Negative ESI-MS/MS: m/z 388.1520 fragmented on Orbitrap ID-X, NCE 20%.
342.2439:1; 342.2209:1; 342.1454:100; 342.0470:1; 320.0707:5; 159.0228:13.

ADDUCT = [M+HCOO]-
FORMULA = C18H21N3O4
PRECURSOR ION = C19H22N3O6-
FRAGMENTS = 342.1454 C18H20N3O4-
